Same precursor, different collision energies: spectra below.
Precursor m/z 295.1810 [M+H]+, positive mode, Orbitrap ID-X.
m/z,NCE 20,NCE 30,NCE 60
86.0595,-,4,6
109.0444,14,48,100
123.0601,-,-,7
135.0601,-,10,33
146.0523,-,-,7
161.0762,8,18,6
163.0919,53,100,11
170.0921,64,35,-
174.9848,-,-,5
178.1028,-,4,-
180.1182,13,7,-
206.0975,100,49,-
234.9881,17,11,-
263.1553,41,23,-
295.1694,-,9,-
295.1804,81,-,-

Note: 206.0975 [C12H13FNO+] is the top peak at low CE, replaced by 109.0444 [C7H6F+] once the energy is high.
FRAGMENTS	263.1553 C15H20FN2O+, 206.0975 C12H13FNO+, 180.1182 C11H15FN+, 163.0919 C11H12F+, 161.0762 C11H10F+, 135.0601 C9H8F+, 109.0444 C7H6F+
FORMULA	C16H23FN2O2
SMILES	c1cc(CC2CCN(C(=O)NC(C)COC)C2)ccc1F
